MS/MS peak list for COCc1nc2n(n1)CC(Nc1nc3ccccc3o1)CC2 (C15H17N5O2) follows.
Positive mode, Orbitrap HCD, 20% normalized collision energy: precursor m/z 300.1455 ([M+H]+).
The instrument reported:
[134.071, 91] (C7H8N3+), [152.082, 7] (C7H10N3O+), [268.119, 100] (C14H14N5O+), [300.145, 42] (C15H18N5O2+)
